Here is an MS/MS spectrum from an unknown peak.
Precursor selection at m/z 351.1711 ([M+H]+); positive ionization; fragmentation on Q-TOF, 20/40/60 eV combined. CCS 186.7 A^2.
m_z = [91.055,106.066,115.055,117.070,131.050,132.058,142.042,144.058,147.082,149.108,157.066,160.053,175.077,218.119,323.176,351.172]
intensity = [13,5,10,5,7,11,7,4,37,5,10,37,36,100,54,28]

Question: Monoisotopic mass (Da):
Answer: 350.1630
Question: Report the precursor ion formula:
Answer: C21H23N2O3+
Question: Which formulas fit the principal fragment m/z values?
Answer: 323.176 C20H23N2O2+; 218.119 C13H16NO2+; 175.077 C11H11O2+; 160.053 C10H8O2+; 147.082 C10H11O+
Question: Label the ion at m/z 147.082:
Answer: C10H11O+
Question: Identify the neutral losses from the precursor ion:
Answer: CO (carbon monoxide) to 323.176
Question: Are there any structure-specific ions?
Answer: 91.055 = benzyl/tropylium
Question: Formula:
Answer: C21H22N2O3
Question: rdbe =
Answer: 12
Question: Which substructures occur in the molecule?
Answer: amide, lactam, methoxy, benzene ring, piperazine
Question: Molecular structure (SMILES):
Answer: COc1ccc(C2CC2C(=O)N2CCNC(=O)C2c2ccccc2)cc1
